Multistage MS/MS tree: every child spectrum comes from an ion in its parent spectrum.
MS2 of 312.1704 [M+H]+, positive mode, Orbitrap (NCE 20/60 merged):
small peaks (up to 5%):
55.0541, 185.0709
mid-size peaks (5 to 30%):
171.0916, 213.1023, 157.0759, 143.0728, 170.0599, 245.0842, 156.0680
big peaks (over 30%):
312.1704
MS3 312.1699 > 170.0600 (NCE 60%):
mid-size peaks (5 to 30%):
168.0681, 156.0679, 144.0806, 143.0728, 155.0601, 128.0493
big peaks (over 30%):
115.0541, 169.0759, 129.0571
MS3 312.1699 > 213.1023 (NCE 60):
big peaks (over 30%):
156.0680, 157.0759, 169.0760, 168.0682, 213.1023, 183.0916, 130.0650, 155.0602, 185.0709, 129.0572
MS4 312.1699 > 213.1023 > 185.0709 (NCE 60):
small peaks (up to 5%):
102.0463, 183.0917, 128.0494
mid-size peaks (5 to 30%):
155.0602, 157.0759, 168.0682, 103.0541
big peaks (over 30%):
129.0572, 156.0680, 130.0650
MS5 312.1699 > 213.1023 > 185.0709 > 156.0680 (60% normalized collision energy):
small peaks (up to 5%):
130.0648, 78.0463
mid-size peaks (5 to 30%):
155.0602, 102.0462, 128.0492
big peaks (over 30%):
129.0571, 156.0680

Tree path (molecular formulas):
C18H22N3O2+ -(C7H14N2O)-> C11H8NO+
C18H22N3O2+ -(C5H9NO)-> C13H13N2O+ -(C2H4)-> C11H9N2O+ -(CHO)-> C10H8N2+
- Molecular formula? C18H21N3O2
- Tentative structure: O=C(C1CN(c2ccnc3ccccc23)CCO1)N1CCCC1
- Which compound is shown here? 4-[2-(pyrrolidine-1-carbonyl)morpholin-4-yl]quinoline
